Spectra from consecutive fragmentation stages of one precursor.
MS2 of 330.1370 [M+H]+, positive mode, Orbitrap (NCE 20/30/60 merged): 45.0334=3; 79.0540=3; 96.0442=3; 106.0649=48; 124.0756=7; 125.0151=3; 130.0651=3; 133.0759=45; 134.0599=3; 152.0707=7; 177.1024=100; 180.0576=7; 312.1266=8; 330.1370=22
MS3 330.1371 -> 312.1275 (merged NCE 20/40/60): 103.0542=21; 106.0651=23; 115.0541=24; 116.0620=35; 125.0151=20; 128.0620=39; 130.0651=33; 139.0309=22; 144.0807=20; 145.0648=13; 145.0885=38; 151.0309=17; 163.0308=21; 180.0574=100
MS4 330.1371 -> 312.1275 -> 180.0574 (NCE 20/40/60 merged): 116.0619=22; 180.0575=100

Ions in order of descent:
C18H21ClN3O+ -(H2O)-> C18H19ClN3+ -(C8H8N2)-> C10H11ClN+
Question: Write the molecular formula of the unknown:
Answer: C18H20ClN3O
Question: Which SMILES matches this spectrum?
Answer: CCc1cccnc1C(=O)N1CCNCC1c1cccc(Cl)c1
